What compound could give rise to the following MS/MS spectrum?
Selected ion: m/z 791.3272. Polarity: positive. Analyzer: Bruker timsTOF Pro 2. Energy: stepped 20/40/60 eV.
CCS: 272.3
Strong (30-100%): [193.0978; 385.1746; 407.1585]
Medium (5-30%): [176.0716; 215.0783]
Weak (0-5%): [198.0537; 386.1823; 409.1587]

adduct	[2M+Na]+
neutral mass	384.1685
precursor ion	C42H48N4NaO10+
fragments	407.1585 C21H24N2NaO5+; 198.0537 C10H9NNaO2+; 193.0978 C10H13N2O2+; 176.0716 C10H10NO2+
formula	C21H24N2O5
rdbe	11
groups	carboxylic acid; amide; methoxy; benzene ring; pyridine
smiles	COc1cccc(C(C)(CC(=O)O)NC(=O)c2cc3c([nH]c2=O)CCCC3)c1
